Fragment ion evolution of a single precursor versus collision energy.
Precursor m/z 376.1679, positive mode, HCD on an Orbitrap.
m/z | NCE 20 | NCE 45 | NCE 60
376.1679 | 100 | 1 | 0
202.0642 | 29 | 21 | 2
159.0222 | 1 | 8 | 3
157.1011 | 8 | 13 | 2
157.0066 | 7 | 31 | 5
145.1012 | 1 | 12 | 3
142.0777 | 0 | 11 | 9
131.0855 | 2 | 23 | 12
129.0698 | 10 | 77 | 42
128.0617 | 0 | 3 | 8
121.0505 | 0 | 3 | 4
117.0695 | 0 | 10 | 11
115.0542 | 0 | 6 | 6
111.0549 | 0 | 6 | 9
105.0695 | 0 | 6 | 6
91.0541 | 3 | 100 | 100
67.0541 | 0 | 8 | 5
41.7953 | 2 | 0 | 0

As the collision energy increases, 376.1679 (C19H26N3O3S+) gives way to 91.0541 (C7H7+) as the dominant ion.
- Give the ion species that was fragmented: [M+H]+
- What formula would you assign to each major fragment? 202.0642 C7H12N3O2S+, 157.1011 C12H13+, 157.0066 C5H5N2O2S+, 145.1012 C11H13+, 142.0777 C11H10+, 131.0855 C10H11+, 129.0698 C10H9+, 117.0695 C9H9+
- What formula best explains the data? C19H25N3O3S
- Write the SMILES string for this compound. CN(C)S(=O)(=O)c1ccc(NCC2(c3ccccc3)CCOCC2)nc1
- Name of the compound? N,N-dimethyl-6-{[(4-phenyloxan-4-yl)methyl]amino}pyridine-3-sulfonamide
